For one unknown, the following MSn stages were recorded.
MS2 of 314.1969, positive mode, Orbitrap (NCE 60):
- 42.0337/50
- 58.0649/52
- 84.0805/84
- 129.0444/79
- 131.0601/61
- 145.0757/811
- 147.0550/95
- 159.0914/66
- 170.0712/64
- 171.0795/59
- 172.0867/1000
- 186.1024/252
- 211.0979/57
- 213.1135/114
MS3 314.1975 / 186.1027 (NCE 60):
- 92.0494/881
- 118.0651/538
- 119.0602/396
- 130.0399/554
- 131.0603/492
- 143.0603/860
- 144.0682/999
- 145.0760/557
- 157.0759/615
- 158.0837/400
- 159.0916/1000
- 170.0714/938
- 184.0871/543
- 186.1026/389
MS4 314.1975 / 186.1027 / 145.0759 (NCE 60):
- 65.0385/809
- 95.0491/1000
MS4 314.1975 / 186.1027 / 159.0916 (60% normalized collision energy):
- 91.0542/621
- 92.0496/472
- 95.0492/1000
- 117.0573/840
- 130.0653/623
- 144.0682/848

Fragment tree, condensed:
C17H24N5O+, minus C6H12N2O gives C11H12N3+, minus C2H3N gives C9H9N2+
C17H24N5O+, minus C6H12N2O gives C11H12N3+, minus CHN gives C10H11N2+
Fragmented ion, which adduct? [M+H]+. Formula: C17H23N5O. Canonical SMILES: c1ccc2nc(N3CCN(C)CC3)c(N3CCOCC3)nc2c1.
